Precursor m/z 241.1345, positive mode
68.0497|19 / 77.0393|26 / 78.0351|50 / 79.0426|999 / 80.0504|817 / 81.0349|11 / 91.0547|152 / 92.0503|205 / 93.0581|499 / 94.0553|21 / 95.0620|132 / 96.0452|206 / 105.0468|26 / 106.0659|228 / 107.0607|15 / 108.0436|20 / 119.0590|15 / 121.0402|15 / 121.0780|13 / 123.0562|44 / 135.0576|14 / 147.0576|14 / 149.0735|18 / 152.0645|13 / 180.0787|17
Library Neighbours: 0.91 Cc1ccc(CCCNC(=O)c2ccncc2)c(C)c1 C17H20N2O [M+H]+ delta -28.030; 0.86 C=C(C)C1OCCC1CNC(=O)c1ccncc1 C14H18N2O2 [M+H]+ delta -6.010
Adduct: [M+H]+
Formula: C15H16N2O
Precursor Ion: C15H17N2O+
Fragments: 123.0562 C6H7N2O+; 95.0620 C5H7N2+; 91.0547 C7H7+; 80.0504 C5H6N+; 79.0426 C5H5N+; 78.0351 C5H4N+
Diagnostic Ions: 91.0547 = benzyl/tropylium; 77.0393 = phenyl
Smiles: O=C(NCCCc1ccccc1)c1ccncc1
Instrument: Bruker timsTOF Pro 2
Collision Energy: 60 eV
Ccs: 158.0
